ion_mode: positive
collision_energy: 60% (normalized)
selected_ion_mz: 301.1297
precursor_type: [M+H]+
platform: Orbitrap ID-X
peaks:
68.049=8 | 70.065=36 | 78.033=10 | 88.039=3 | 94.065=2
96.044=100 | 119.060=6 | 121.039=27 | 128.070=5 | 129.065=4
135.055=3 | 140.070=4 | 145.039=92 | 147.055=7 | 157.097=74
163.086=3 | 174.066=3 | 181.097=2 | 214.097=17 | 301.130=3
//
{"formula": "C15H16N4O3", "smiles": "O=C1OCCN1C1CCN(c2cc(=O)n3ccccc3n2)C1"}
